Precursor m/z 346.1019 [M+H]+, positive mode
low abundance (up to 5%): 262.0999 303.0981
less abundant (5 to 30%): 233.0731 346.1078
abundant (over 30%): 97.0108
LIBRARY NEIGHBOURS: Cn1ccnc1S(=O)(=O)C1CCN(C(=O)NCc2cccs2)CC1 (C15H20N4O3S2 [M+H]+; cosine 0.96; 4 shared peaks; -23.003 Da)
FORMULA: C17H16FN3O2S
PRECURSOR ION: C17H17FN3O2S+
FRAGMENTS: 233.0731 C12H10FN2O2+, 97.0108 C5H5S+
CLASS: Organoheterocyclic compounds > Azoles > Pyrazoles
SMILES: CCOc1cn(-c2ccc(F)cc2)nc1C(=O)NCc1cccs1
INSTRUMENT: Orbitrap ID-X
COLLISION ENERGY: 15% (normalized)
